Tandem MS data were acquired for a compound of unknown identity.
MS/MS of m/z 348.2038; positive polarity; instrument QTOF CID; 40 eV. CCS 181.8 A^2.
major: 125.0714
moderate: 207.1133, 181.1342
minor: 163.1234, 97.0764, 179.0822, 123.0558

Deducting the [M+H]+ adduct from the precursor gives 348.2038 - 1.0073 = 347.1965 Da.
Filtering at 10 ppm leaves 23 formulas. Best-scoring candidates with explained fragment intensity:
C17H25N5O3 +2.3 ppm, 100%
C12H26ClN9O +4.7 ppm, 100%
C11H26N9O2P +5.2 ppm, 100%
Parsimony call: C17H25N5O3 (+2.3 ppm, RDBE 8) beats C12H26ClN9O, which covers the fragments equally but needs more heteroatom kinds.
Which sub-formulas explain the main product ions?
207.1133 C11H15N2O2+, loss of C6H11N3O
181.1342 C10H17N2O+, loss of C7H9N3O2
125.0714 C6H9N2O+, loss of C11H17N3O2
Structure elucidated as n1(CC)ccnc1C1OCCCC1C(=O)NCc1cn(C)nc1OC; its formula is C17H25N5O3.
